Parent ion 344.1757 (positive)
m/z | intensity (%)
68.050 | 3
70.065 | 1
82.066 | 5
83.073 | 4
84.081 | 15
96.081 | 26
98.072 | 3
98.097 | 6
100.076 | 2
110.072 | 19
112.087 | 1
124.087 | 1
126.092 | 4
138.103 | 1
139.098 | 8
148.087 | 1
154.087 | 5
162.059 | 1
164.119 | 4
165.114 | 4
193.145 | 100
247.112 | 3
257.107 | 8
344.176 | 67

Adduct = [M+H]+
Candidate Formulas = C14H23ClFN7 (-1.0 ppm), C14H25N5O3S (+1.8 ppm), C20H26NO2P (-4.9 ppm), C11H23F2N5O5 (+4.9 ppm); 44 CHNOPSFCl formulas within 10 ppm
Formula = C14H25N5O3S
Fragments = 257.107 C10H17N4O2S+; 193.145 C10H17N4+; 139.098 C6H11N4+; 110.072 C5H8N3+; 98.097 C6H12N+; 96.081 C6H10N+; 84.081 C5H10N+; 82.066 C5H8N+
Neutral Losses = C4H9NO (morpholine) to 257.107
Smiles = CCc1nc(CN2CCCC(S(=O)(=O)N3CCOCC3)C2)n[nH]1
Instrument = Bruker timsTOF Pro 2
Collision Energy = 20/40/60 eV combined
Ccs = 179.1
